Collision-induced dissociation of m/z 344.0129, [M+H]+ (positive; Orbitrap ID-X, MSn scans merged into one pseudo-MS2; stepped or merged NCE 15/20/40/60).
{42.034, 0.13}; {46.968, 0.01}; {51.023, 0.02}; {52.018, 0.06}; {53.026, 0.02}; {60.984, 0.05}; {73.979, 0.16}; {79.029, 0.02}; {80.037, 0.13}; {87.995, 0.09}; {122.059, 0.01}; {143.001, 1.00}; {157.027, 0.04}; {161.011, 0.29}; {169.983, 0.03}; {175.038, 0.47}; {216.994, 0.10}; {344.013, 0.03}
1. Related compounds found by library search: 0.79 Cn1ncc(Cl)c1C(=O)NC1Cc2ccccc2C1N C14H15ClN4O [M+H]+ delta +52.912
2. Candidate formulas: C12H10ClF4NO2S (-0.2 ppm), C13H8F3N3OS2 (-1.4 ppm), C12H11Cl2N5OS (-1.5 ppm), C9H11ClFN3O6S (+4.4 ppm); 51 CHNOPSFCl formulas within 5 ppm
3. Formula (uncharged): C12H11Cl2N5OS
4. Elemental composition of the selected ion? C12H12Cl2N5OS+
5. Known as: 2-[(4-chloro-1-methyl-1H-pyrazol-3-yl)carbonyl]-N-(3-chlorophenyl)hydrazinecarbothioamide
6. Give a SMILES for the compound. Cn1cc(Cl)c(C(=O)NNC(=S)Nc2cccc(Cl)c2)n1
